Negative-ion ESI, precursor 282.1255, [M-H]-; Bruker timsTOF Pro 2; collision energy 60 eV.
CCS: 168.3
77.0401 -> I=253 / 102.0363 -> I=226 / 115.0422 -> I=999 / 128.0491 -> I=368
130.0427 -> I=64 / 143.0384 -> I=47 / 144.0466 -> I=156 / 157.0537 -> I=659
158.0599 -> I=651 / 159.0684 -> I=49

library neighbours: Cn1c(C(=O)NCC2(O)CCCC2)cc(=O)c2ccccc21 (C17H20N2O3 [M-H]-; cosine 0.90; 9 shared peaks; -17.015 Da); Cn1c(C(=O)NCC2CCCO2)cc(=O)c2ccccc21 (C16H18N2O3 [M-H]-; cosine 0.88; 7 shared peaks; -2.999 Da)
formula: C16H17N3O2
smiles: n1(C)c(C(=O)NC(CC)CC#N)cc(=O)c2ccccc21
